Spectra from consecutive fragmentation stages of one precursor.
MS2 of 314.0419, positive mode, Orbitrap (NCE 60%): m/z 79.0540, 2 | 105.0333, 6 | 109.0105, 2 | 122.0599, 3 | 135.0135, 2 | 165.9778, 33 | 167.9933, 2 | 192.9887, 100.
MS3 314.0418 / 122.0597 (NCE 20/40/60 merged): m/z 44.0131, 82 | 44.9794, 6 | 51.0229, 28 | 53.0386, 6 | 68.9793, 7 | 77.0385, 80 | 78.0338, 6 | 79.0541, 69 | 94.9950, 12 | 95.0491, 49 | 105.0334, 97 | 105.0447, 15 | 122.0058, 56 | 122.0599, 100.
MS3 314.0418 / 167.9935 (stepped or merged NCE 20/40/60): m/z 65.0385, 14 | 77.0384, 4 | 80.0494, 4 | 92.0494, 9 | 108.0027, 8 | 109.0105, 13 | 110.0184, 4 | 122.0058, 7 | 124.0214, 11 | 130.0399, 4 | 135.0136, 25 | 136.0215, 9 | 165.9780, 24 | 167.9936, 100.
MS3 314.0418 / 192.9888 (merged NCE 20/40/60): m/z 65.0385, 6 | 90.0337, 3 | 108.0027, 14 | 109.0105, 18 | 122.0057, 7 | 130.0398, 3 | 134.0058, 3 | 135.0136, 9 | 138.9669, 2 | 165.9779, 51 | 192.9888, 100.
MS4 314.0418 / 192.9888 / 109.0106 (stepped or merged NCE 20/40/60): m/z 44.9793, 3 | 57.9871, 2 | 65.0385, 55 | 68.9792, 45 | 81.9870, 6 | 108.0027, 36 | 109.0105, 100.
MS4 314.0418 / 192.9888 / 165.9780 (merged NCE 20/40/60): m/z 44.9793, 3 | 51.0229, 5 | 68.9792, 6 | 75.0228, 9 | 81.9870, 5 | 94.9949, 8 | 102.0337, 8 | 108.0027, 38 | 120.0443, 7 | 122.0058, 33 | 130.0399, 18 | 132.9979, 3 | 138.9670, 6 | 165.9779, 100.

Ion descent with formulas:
C15H12N3OS2+, minus C8H4N2S2 gives C7H8NO+
C15H12N3OS2+, minus C7H7NO gives C8H5N2S2+, minus CHN gives C7H4NS2+
1. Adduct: [M+H]+
2. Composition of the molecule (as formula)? C15H11N3OS2
3. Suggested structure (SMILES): O=C(NC(=S)Nc1nc2ccccc2s1)c1ccccc1
4. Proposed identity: N-(1,3-benzothiazol-2-yl)-N'-benzoylthiourea
